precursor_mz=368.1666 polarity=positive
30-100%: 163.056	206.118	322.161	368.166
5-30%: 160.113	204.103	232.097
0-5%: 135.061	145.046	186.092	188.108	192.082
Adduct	[M+H]+
Candidate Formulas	C22H22FNO3 (+2.6 ppm), C16H24F3NO5 (-3.6 ppm), C20H19F2N5 (-4.2 ppm); 63 CHNOPSFCl formulas within 10 ppm
Formula	C22H22FNO3
Name	1-[2-(4-fluorophenyl)cyclopropanecarbonyl]-4-phenylpiperidine-4-carboxylic acid
Smiles	O=C(C1CC1c1ccc(F)cc1)N1CCC(C(=O)O)(c2ccccc2)CC1
Instrument	Bruker timsTOF Pro 2
Collision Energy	20 eV
Ccs	191.1
